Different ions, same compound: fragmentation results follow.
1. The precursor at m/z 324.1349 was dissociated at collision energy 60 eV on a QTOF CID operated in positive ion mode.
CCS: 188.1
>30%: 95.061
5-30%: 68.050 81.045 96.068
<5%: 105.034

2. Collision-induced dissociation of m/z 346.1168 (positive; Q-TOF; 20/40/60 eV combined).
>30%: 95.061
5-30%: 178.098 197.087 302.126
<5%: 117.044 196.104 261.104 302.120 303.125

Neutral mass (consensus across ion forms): 323.1276 from 324.1349 as [M+H]+, 323.1276 from 346.1168 as [M+Na]+
What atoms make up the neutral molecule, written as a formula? C18H17N3O3. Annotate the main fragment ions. from the [M+H]+ precursor, 96.068 C5H8N2+, 95.061 C5H7N2+, 81.045 C4H5N2+. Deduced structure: Cn1cncc1COC(=O)c1nc(-c2ccccc2)oc1C1CC1. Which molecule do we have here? (1-methyl-1H-imidazol-5-yl)methyl 5-cyclopropyl-2-phenyl-1,3-oxazole-4-carboxylate.
